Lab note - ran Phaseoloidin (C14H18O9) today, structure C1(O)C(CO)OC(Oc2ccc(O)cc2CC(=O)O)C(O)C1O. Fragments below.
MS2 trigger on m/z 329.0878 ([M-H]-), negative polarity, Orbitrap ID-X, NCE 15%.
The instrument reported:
'71.013','20'
'73.029','9'
'85.029','6'
'101.024','24'
'113.024','18'
'123.045','36'
'143.035','6'
'159.030','8'
'161.045','100'
'167.035','5'
'329.088','24'
